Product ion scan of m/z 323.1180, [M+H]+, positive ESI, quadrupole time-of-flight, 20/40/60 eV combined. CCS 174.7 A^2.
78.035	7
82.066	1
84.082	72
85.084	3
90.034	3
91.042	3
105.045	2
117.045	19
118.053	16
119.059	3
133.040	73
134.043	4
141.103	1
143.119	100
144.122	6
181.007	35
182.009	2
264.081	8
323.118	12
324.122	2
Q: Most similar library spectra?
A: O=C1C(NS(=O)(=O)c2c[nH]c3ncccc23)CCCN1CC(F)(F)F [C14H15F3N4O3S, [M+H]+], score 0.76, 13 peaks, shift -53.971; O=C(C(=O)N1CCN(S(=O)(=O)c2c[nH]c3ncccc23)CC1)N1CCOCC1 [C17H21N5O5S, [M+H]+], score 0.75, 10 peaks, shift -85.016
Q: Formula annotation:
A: C14H18N4O3S
Q: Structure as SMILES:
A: CNC(=O)C1CCCCN1S(=O)(=O)c1c[nH]c2ncccc12
